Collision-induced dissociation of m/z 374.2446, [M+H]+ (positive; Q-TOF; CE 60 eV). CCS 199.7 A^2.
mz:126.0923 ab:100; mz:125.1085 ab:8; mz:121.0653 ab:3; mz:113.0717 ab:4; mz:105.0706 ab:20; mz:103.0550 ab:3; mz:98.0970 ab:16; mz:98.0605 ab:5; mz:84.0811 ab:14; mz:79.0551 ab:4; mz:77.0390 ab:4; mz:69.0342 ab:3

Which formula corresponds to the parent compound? C21H31N3O3
Substructure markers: 84.0811 = tetrahydropyridinium (piperidine type); 77.0390 = phenyl
Report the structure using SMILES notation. Cc1cccc(C)c1OC1CCN(C(=O)NC(C)CN2CCCC2=O)CC1
